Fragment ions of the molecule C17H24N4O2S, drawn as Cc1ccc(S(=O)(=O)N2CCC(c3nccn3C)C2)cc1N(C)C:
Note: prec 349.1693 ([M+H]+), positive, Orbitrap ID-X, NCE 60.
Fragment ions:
[150.102,6%]
[134.096,21%]
[123.091,7%]
[123.079,6%]
[121.076,3%]
[119.073,10%]
[118.065,6%]
[109.076,100%]
[108.068,27%]
[107.060,25%]
[96.068,7%]
[94.065,5%]
[93.070,8%]
[91.054,7%]
[83.060,37%]
[42.034,5%]
